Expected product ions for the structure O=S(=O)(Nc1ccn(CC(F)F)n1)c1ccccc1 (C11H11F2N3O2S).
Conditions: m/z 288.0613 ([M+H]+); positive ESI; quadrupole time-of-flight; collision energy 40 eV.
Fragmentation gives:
1) 222.0846(10.4)
2) 175.0674(5.4)
3) 171.0793(8.9)
4) 170.0719(11.9)
5) 157.0647(27.7)
6) 147.0603(28.7)
7) 146.0529(63.2) C5H6F2N3+
8) 131.0610(31.8)
9) 96.0561(100.0) C4H6N3+
10) 80.0244(4.2) C3H2N3+
11) 77.0389(8.9) C6H5+
